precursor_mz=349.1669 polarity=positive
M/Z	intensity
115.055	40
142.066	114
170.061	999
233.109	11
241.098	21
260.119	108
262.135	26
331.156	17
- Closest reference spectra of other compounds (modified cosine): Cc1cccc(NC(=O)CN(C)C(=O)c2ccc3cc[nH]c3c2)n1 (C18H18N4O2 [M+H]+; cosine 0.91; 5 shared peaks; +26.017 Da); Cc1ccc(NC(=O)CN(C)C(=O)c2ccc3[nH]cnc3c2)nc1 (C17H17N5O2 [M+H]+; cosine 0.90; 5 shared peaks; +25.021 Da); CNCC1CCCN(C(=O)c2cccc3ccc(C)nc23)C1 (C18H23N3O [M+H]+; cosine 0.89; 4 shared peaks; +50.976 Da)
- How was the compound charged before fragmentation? [M+H]+
- So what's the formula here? C20H20N4O2
- Functional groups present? amide, benzene ring, pyridine
- Compound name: 2-[N-methyl-1-(2-methylquinolin-8-yl)formamido]-N-(5-methylpyridin-2-yl)acetamide
- Structural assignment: Cc1ccc(NC(=O)CN(C)C(=O)c2cccc3ccc(C)nc23)nc1
- Instrument: Bruker timsTOF Pro 2
- Collision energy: 40 eV
- CCS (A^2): 183.8
